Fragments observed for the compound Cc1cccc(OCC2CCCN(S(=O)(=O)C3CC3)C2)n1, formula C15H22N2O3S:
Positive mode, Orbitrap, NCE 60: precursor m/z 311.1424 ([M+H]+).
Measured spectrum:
<mz>41.038 42.034 44.049 55.054 68.049 69.057 69.069 79.054 82.065 84.080 96.080 97.088 98.096 105.000 110.060 110.096 134.027 138.127 148.042 202.089</mz>
<intensity>34 11 12 7 5 10 18 6 11 15 29 10 14 19 29 6 5 6 100 5</intensity>
